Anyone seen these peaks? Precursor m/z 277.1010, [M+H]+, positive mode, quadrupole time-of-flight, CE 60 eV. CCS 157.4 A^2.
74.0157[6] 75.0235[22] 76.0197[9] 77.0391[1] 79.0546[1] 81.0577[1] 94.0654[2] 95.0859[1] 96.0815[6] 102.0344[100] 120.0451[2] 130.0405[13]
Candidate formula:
C14H16N2O2S
Determine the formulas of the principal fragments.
102.0344 C7H4N+; 96.0815 C6H10N+; 75.0235 C6H3+
Seeing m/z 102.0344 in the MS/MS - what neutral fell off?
C7H13NO2S
Structure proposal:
CC1=C(C)CN(S(=O)(=O)c2ccccc2C#N)CC1
